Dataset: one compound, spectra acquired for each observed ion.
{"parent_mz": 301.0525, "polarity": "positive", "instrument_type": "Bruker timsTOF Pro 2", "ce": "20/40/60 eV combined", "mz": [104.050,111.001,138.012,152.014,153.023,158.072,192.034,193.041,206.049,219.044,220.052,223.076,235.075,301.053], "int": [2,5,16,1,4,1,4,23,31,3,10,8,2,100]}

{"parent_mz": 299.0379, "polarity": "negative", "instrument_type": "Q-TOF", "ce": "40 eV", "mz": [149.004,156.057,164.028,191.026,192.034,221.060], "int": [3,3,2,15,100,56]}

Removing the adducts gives 300.0452 from 301.0525 as [M+H]+; 300.0452 from 299.0379 as [M-H]-.
FORMULA: C11H13ClN4O2S
FRAGMENTS: from the [M-H]- precursor, 221.060 C10H10ClN4-, 192.034 C9H7ClN3-
SMILES: c1cc(Cl)ccc1-c1n[nH]c(CCNS(C)(=O)=O)n1
